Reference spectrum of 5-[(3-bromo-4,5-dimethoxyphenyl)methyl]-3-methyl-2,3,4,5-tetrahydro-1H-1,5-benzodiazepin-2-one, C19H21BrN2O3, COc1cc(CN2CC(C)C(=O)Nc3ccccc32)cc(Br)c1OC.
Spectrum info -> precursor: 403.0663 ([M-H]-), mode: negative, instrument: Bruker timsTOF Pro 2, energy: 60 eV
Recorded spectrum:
high (above 30% of base peak)	117.045 [C7H5N2-] / 132.033 [C7H4N2O-]
mid (5-30%)	78.919 [Br-] / 173.072 [C10H9N2O-]
Ion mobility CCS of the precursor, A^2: 187.4
